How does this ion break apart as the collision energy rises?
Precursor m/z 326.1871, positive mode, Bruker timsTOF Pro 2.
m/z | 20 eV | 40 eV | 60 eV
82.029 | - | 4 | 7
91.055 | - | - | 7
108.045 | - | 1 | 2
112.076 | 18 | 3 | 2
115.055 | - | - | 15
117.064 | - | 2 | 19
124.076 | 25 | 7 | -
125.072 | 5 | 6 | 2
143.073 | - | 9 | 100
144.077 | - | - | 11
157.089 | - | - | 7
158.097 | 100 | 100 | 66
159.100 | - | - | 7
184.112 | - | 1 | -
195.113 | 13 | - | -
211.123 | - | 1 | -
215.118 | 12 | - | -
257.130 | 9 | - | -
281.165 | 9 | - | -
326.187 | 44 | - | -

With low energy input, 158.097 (C11H12N+) is the prominent product ion; with high energy input, 143.073 (C10H9N+) is.
1. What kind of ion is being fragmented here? [M+H]+
2. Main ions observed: 215.118 C13H15N2O+; 195.113 C10H15N2O2+; 158.097 C11H12N+; 143.073 C10H9N+; 124.076 C7H10NO+; 115.055 C9H7+; 112.076 C6H10NO+
3. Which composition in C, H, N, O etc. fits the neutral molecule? C19H23N3O2
4. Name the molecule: 2-(1-methyl-1H-indol-3-yl)-N-[(2-propyl-1,3-oxazol-5-yl)methyl]propanamide
5. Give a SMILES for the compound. CCCc1ncc(CNC(=O)C(C)c2cn(C)c3ccccc23)o1
